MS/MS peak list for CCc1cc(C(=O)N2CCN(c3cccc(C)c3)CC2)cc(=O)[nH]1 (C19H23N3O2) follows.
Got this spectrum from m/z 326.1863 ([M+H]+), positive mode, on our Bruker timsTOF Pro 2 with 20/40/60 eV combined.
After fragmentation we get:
Major, > 30 %	326.187
Moderate, 5–30 %	77.040 79.055 94.066 122.061 134.097 150.056 175.124 219.114 283.145
Minor, ≤ 5 %	118.066 193.098
